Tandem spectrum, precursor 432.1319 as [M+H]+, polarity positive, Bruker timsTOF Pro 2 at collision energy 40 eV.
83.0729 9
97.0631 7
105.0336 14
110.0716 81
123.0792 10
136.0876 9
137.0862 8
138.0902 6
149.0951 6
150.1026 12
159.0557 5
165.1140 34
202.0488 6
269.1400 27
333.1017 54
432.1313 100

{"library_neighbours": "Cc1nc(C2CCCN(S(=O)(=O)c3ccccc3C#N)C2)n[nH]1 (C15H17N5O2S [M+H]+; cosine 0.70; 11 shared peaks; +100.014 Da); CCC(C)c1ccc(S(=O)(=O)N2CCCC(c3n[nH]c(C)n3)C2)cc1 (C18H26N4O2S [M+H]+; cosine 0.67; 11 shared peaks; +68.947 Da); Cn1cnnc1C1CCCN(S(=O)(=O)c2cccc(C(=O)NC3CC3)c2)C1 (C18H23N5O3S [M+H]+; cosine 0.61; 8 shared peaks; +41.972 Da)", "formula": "C17H20F3N5O3S", "smiles": "Cc1nc(C2CCCN(S(=O)(=O)c3ccc(C(=O)NCC(F)(F)F)cc3)C2)n[nH]1"}
